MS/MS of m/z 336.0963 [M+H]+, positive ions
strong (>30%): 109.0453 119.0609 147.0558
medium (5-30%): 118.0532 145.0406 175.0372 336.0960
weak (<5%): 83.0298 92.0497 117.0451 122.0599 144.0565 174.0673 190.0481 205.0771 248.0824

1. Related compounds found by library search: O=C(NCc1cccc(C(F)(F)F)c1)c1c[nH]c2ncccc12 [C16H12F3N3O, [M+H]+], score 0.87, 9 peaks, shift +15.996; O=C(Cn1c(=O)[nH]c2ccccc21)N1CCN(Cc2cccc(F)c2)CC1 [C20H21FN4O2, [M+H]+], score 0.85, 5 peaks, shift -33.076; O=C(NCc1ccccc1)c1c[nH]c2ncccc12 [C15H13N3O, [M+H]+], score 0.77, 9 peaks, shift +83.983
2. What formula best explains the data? C16H12F3N3O2
3. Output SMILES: O=C(NCc1ccccc1OC(F)(F)F)c1c[nH]c2ncccc12
4. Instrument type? Bruker timsTOF Pro 2
5. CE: 40 eV
6. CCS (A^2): 177.3
